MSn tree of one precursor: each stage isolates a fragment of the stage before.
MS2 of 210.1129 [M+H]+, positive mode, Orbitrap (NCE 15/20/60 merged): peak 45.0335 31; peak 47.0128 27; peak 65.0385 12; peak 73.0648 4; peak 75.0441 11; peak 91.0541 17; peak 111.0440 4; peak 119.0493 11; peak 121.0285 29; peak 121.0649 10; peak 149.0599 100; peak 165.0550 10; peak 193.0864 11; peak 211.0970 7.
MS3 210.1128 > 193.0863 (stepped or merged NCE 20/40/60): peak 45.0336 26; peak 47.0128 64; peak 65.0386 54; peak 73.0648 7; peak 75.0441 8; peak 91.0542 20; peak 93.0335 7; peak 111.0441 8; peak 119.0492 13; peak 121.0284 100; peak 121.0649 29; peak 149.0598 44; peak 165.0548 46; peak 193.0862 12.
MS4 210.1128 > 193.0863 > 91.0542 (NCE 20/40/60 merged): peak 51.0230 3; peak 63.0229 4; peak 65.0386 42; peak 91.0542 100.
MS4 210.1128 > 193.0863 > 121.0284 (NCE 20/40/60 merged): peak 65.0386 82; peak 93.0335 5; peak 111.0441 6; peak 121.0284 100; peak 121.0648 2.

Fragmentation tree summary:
C11H16NO3+ -(H3N)-> C11H13O3+ -(C4H6O3)-> C7H7+
C11H16NO3+ -(H3N)-> C11H13O3+ -(C4H8O)-> C7H5O2+
Q: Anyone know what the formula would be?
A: C11H15NO3
Q: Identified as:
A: Etosalamide
Q: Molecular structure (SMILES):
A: CCOCCOc1ccccc1C(N)=O
